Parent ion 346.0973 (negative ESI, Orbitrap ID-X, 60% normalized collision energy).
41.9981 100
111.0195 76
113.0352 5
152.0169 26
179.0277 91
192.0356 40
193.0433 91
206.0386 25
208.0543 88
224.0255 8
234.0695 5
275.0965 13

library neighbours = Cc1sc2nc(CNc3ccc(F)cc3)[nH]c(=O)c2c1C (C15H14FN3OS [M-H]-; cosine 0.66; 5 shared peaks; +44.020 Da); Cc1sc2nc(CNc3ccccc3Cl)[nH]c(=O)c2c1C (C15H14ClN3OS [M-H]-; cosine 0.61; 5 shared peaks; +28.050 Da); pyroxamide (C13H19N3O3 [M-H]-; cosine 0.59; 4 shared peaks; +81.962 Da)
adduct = [M-H]-
formula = C15H17N5O3S
diagnostic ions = 41.9981 = cyanate
smiles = Cc1sc2nc(CN3CCN4C(=O)NC(=O)C4C3)[nH]c(=O)c2c1C
